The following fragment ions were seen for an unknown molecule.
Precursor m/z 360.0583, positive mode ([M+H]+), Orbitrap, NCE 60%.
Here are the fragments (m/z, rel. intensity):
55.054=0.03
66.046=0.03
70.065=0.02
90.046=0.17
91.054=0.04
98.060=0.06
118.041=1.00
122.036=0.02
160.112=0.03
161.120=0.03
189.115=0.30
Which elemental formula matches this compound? C18H18BrNO2
Candidate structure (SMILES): Brc1ccc(OCc2ccc(C(=O)N3CCCC3)cc2)cc1
Record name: 1-{4-[(4-bromophenoxy)methyl]benzoyl}pyrrolidine
